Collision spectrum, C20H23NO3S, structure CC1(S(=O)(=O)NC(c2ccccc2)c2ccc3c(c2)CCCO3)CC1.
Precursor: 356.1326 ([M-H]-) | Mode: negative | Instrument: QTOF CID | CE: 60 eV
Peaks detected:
63.9631:15  77.9653:37  105.0351:6  119.0172:100  131.0365:14  132.0453:14  158.0604:27  160.0773:31  208.0771:24  210.0377:7  210.0911:15  251.0610:8
Ion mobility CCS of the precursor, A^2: 190.9
